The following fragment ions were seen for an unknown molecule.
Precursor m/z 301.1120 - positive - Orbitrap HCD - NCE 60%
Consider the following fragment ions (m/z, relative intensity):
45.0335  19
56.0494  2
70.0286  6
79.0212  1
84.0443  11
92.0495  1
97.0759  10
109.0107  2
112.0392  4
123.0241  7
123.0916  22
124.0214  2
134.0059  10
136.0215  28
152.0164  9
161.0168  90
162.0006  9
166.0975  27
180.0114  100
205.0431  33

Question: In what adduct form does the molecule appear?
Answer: [M+H]+
Question: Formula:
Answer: C15H16N4OS
Question: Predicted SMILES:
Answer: Cc1cc(C)n(CCNC(=O)c2nc3ccccc3s2)n1
